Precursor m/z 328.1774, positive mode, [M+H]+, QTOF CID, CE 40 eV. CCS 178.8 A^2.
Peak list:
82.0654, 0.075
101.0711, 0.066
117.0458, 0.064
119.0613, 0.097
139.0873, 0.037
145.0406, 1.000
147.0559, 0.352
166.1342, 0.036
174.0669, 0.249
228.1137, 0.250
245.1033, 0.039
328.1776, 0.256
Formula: C17H21N5O2
Smiles: O=C(c1ccc2nccn2c1)N1CCC(N2CCCNC2=O)CC1
Name: 1-(1-{imidazo[1,2-a]pyridine-6-carbonyl}piperidin-4-yl)-1,3-diazinan-2-one
